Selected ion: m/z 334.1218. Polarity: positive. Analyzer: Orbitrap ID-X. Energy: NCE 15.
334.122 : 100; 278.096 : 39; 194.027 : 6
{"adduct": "[M+H]+", "candidate_formulas": "C16H19N3O3S (-0.6 ppm), C9H25ClN5O2PS (-3.0 ppm), C17H20NO4P (+4.6 ppm); 34 CHNOPSFCl formulas within 5 ppm", "formula": "C16H19N3O3S", "fragments": "278.096 C13H16N3O2S+, 194.027 C9H8NO2S+", "smiles": "CCC(=O)N1CCN(S(=O)(=O)c2cccc3cnccc23)CC1"}
